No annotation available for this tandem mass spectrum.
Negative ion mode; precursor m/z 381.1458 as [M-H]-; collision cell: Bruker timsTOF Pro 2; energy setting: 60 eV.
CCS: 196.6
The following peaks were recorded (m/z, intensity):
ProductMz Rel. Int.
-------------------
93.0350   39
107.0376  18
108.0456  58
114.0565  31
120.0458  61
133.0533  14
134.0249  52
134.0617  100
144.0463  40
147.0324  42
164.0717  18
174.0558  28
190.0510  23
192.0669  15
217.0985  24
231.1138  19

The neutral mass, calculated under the [M-H]- assumption, is 381.1458 + 1.0073 = 382.1531 Da.
Note: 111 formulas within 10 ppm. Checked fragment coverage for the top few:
C21H22N2O5 +0.5 ppm, 100%
C14H22N8O3S -1.3 ppm, 100%
C18H23FN2O6 -2.5 ppm, 100%
Parsimony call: C21H22N2O5 (+0.5 ppm, RDBE 12) beats C14H22N8O3S, which covers the fragments equally but needs more heteroatom kinds.
Can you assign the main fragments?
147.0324 C8H5NO2-, loss of C13H16NO3
134.0617 C8H8NO-, loss of C13H13NO4
134.0249 C7H4NO2-, loss of C14H17NO3
120.0458 C7H6NO-, loss of C14H15NO4
108.0456 C6H6NO-, loss of C15H15NO4
Structural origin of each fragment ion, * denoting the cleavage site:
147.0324 *CN(*)C(=O)c1ccccc1O
134.0249 *N(*)C(=O)c1ccccc1O
Compound: C1CCOc2ccc(NC(=O)C3CCCN3C(=O)c3ccccc3O)cc2O1; Formula: C21H22N2O5
